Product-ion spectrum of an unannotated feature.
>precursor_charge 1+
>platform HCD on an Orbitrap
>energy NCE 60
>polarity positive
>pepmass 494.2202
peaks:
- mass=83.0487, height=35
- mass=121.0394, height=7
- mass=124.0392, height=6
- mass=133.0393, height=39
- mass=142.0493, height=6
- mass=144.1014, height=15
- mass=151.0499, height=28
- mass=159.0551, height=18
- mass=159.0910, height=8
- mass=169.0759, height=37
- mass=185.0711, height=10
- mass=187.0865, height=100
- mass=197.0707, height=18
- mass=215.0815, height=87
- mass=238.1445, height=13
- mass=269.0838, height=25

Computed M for [M+H]+: 494.2202 - 1.0073 = 493.2129
Elemental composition C26H28FN5O4 (+0.8 ppm, RDBE 15), picked from 118 formulas within 5 ppm.
Fragment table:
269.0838 C14H10FN4O+, loss of C12H19NO3
197.0707 C12H9N2O+, loss of C14H20FN3O3
187.0865 C11H11N2O+, loss of C15H18FN3O3
185.0711 C11H9N2O+, loss of C15H20FN3O3
169.0759 C11H9N2+, loss of C15H20FN3O4
159.0910 C10H11N2+, loss of C16H18FN3O4
144.1014 C7H14NO2+, loss of C19H15FN4O2
124.0392 C6H6NO2+, loss of C20H23FN4O2
83.0487 C5H7O+, loss of C21H22FN5O3
Putative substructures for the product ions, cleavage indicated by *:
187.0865 *C(=O)C1CCN(c2ncccc2*)CC1
185.0711 *C(=O)C1CCN(c2ncccc2*)CC1
159.0910 *c1cccnc1N1CCC(*)CC1
144.1014 *N1CCC2(CC1)OCCO2
Structure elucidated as O=C(C1CCN(c2ncccc2-c2nc(-c3cccc(F)c3)no2)CC1)N1CCC2(CC1)OCCO2; its formula is C26H28FN5O4.
